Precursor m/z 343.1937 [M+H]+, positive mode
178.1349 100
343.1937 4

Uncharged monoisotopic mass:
342.1856
Provide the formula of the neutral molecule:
C19H23FN4O
Enter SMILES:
Cc1cc(CNC(=O)N2CCN(Cc3ccccn3)CC2)ccc1F
Which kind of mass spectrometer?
Bruker timsTOF Pro 2
Which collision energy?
20 eV
Collision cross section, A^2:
170.6
